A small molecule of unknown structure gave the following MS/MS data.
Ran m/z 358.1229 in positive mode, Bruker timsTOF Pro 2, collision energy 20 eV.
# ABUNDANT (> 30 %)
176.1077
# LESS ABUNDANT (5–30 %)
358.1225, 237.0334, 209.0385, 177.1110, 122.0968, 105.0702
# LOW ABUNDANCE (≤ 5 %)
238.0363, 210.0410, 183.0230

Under [M+H]+, neutral M equals 358.1229 - 1.0073 = 357.1156 Da.
86 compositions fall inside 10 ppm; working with C18H19N3O3S (+2.6 ppm; RDBE 11).
The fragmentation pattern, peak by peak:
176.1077 C11H14NO+, loss of C7H6N2O2S
122.0968 C8H12N+, loss of C10H8N2O3S
105.0702 C8H9+, loss of C10H11N3O3S
Structure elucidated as c1ccccc1CCNC(=O)CCSc1nnc(-c2ccoc2C)o1; its formula is C18H19N3O3S.
